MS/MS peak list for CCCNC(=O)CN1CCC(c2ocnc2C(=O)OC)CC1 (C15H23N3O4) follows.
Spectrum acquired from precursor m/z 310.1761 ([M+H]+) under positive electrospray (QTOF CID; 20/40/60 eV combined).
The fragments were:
92.0504	45	C6H6N+
106.0660	21	C7H8N+
120.0453	145	C7H6NO+
146.0609	36	C9H8NO+
148.0403	261	C8H6NO2+
162.0565	41	C9H8NO2+
180.0664	141	C9H10NO3+
191.0824	79	C10H11N2O2+
223.1084	999	C11H15N2O3+
278.1507	33	C14H20N3O3+
310.1767	655	C15H24N3O4+
CCS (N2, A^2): 180.1
